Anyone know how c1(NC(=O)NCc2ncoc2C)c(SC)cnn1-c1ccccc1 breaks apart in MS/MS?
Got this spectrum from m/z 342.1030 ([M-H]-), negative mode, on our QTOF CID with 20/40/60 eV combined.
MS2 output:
strong (>30%): 189.0367 204.0603 [C10H10N3S-]
medium (5-30%): 95.9791 96.9866 342.1034 [C16H16N5O2S-]
weak (<5%): 69.9760 117.0463 327.0801 [C15H13N5O2S-]
CCS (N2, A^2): 178.3
